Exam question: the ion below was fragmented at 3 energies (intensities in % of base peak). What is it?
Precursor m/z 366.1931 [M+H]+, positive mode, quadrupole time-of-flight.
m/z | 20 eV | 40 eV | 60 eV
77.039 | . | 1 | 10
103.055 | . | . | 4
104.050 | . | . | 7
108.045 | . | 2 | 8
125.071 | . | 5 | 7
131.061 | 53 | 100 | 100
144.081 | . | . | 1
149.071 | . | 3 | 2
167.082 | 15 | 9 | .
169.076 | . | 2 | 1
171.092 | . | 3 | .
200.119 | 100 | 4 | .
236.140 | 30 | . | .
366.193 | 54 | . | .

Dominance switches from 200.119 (C12H14N3+) to 131.061 (C8H7N2+) across the collision energy range.
FRAGMENTS: 236.140 C12H18N3O2+; 200.119 C12H14N3+; 167.082 C8H11N2O2+; 131.061 C8H7N2+; 77.039 C6H5+
FORMULA: C20H23N5O2
SMILES: CC(=O)NCc1cc(OC2CCN(Cc3cccc4cn[nH]c34)C2)ccn1
